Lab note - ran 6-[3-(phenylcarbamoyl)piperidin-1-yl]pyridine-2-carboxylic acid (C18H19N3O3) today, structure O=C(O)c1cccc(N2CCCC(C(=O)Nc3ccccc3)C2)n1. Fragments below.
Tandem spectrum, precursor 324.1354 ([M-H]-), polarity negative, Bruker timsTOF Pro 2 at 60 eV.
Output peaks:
92.049:100 93.045:55 117.045:7 119.062:92
CCS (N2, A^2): 188.8
